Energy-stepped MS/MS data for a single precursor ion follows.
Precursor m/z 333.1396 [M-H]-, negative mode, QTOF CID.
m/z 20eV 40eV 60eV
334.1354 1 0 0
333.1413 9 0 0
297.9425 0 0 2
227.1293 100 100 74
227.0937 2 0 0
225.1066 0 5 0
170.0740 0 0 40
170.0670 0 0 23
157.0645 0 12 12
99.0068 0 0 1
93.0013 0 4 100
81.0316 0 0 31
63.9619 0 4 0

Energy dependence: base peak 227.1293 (C13H15N4-) at low CE -> 93.0013 (C2H5O2S-) at high CE.
Question: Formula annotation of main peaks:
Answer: 227.1293 C13H15N4-, 170.0740 C10H8N3-, 93.0013 C2H5O2S-
Question: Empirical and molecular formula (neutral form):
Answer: C16H22N4O2S
Question: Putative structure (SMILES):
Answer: CS(=O)(=O)CCN1CCCC(c2n[nH]c(-c3ccccc3)n2)C1
